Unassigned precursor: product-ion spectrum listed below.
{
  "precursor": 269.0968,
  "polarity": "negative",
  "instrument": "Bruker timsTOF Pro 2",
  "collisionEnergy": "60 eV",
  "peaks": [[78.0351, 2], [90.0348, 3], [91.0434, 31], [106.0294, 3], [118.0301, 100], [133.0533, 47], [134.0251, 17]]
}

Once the [M-H]- adduct is accounted for, M = 269.0968 + 1.0073 = 270.1041 Da.
Of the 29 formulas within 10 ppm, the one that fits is C12H18N2O3S (+1.0 ppm, RDBE 5).
Given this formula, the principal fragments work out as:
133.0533 C8H7NO-, loss of C4H10NO2S
118.0301 C7H4NO-, loss of C5H13NO2S
91.0434 C6H5N-, loss of C6H12NO3S
90.0348 C6H4N-, loss of C6H13NO3S
Substructure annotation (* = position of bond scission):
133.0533 *c1ccc(NC(C)=O)cc1
118.0301 *C(=O)Nc1ccc(*)cc1
91.0434 *Nc1ccc(*)cc1
90.0348 *Nc1ccc(*)cc1
Answer: C12H18N2O3S, CCN(CC)S(=O)(=O)c1ccc(NC(C)=O)cc1
